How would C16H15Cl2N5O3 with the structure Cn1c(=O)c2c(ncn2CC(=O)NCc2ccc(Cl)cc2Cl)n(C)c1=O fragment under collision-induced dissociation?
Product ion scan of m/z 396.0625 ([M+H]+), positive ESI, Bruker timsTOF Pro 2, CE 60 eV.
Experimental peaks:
81.045 30
89.038 32 C7H5+
106.011 60
109.040 34
120.045 29
123.000 69 C7H4Cl+
124.009 44 C7H5Cl+
124.051 96
146.024 136
158.977 999 C7H5Cl2+
181.073 56 C7H9N4O2+
193.072 44 C8H9N4O2+
CCS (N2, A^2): 188.3
